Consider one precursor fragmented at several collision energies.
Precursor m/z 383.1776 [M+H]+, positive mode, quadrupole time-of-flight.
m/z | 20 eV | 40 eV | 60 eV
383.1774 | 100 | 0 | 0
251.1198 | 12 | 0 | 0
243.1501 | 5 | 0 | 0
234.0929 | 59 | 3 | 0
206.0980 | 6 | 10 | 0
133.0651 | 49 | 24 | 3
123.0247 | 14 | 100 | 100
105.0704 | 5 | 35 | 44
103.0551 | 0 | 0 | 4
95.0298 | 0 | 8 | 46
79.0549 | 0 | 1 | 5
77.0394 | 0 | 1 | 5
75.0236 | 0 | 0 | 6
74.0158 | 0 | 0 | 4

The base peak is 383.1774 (C22H24FN2O3+) when the collision energy is low and 123.0247 (C7H4FO+) when it is high.
Q: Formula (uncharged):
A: C22H23FN2O3
Q: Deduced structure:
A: O=C(NCc1ccc2c(c1)COC2)C1CCCN(C(=O)c2ccc(F)cc2)C1
